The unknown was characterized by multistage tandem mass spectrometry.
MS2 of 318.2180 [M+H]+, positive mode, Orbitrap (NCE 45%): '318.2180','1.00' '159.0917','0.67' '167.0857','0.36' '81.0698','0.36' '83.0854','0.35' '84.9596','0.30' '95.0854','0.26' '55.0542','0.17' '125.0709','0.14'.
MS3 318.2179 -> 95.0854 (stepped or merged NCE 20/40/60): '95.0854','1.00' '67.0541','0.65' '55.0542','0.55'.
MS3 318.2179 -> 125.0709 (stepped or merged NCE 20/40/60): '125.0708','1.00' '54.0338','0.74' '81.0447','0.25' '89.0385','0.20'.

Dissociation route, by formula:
C18H28N3O2+ -(C11H17N3O2)-> C7H11+
C18H28N3O2+ -(C12H19NO)-> C6H9N2O+
{"formula": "C18H27N3O2", "smiles": "CCCCC1CCC(c2nc(C#N)c(N3CCOCC3)o2)CC1"}
